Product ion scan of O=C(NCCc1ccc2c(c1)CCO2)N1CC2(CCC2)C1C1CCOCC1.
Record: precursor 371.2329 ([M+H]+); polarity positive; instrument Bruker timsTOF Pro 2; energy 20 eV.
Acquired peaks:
83.0493:6% = C5H7O+ | 91.0551:2% = C7H7+ | 93.0700:3% = C7H9+ | 95.0861:3% = C7H11+ | 105.0704:3% = C8H9+ | 119.0858:4% = C9H11+ | 121.1013:19% = C9H13+ | 135.1175:3% = C10H15+ | 147.0809:73% = C10H11O+ | 147.1177:5% = C11H15+ | 164.1074:15% = C10H14NO+ | 164.1438:6% = C11H18N+ | 165.1278:13% = C11H17O+ | 182.1543:100% = C11H20NO+ | 190.0867:36% = C11H12NO2+ | 207.1134:39% = C11H15N2O2+ | 219.1136:13% = C12H15N2O2+ | 353.2209:2% = C22H29N2O2+ | 371.2330:33% = C22H31N2O3+.
